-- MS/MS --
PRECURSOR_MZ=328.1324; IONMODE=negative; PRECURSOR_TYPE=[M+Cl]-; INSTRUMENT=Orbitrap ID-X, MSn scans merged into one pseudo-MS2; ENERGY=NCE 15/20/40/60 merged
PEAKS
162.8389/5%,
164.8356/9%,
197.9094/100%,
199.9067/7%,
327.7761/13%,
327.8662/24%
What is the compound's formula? C16H23NO4. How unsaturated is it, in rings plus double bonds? 6.
